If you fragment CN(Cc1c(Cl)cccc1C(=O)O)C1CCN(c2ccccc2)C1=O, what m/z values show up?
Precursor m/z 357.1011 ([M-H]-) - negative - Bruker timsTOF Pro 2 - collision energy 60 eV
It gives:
mz,intensity,formula
223.065,4,C11H12ClN2O-
221.045,3,
178.005,23,C9H5ClNO-
172.075,2,C11H10NO-
170.069,2,
170.061,13,C11H8NO-
169.053,85,
158.062,5,C10H8NO-
157.054,44,
156.044,14,
150.009,3,
142.028,6,
132.080,12,C9H10N-
128.048,4,
125.017,63,C7H6Cl-
116.049,7,C8H6N-
103.054,5,C8H7-
92.051,100,C6H6N-
CCS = 184.7
